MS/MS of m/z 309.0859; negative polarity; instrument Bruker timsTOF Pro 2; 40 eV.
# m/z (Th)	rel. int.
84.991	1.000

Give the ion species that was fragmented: [M-H]-
Candidate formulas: C15H13F3N2O2 (+0.9 ppm), C21H11FN2 (+8.2 ppm), C11H19ClF4O3 (-8.7 ppm), C13H21ClFO3P (+10.0 ppm); 59 CHNOPSFCl formulas within 10 ppm
What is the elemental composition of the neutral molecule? C15H13F3N2O2
Which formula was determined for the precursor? C15H12F3N2O2-
What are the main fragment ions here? 84.991 CF3O-
Propose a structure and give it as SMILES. Cc1ccncc1NC(=O)Cc1cccc(OC(F)(F)F)c1
